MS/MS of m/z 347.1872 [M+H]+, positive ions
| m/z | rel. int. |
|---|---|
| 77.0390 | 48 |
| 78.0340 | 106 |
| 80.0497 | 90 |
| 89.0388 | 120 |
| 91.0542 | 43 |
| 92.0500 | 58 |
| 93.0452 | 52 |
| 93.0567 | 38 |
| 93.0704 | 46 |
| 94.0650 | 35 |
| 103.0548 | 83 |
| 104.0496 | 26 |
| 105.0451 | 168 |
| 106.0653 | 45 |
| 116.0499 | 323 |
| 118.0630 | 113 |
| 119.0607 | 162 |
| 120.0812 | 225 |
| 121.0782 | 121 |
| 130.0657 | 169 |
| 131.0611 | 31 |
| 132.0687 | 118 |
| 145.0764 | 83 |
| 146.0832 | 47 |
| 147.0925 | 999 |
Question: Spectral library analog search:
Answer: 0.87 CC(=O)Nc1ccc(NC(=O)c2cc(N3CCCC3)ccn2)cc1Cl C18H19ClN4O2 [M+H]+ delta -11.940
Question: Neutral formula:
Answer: C21H22N4O
Question: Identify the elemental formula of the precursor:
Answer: C21H23N4O+
Question: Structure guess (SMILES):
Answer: C=CCN(Cc1cccc(C#N)c1)C(=O)c1cc(N2CCCC2)ccn1
Question: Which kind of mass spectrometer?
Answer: Bruker timsTOF Pro 2
Question: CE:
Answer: 60 eV
Question: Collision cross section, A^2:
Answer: 187.2
